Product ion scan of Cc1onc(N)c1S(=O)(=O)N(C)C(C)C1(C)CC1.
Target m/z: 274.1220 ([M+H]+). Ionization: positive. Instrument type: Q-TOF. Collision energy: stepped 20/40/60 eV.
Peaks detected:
S (above 30% of base peak):
192.045 [C5H10N3O3S+]
M (5-30%):
204.045 [C6H10N3O3S+], 161.003 [C4H5N2O3S+], 218.060 [C7H12N3O3S+], 274.123 [C11H20N3O3S+]
W (below 5%):
83.087 [C6H11+], 157.008 [C5H5N2O2S+], 175.018 [C5H7N2O3S+], 97.041 [C4H5N2O+]
CCS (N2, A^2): 160.4
